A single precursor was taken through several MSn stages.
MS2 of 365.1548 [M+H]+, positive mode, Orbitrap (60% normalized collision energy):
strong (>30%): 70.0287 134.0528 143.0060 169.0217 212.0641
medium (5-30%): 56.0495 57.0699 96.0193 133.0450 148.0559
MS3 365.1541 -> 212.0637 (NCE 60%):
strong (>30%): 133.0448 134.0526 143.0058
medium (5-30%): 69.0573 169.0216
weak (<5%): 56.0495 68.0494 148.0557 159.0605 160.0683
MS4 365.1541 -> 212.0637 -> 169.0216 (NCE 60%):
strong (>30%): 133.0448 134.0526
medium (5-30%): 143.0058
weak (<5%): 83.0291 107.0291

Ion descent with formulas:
C18H23ClFN4O+ -(C7H11N3O)-> C11H12ClFN+ -(C2H5N)-> C9H7ClF+
Q: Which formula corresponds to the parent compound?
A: C18H22ClFN4O
Q: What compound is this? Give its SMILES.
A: c1(CC2CCCN2C(=O)c2cn(C(C)(C)C)nn2)c(F)cccc1Cl
